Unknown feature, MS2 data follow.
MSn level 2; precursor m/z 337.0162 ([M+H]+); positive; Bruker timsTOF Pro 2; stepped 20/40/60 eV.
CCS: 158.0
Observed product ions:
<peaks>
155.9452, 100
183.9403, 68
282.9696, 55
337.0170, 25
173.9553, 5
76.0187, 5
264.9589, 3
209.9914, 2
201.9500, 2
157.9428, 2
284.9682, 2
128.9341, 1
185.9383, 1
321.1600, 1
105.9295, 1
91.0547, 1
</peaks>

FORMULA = C12H12BrF3N2O
NAME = 3-bromo-N-(cyclopropylmethyl)-N-(2,2,2-trifluoroethyl)pyridine-2-carboxamide
SMILES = O=C(c1ncccc1Br)N(CC1CC1)CC(F)(F)F
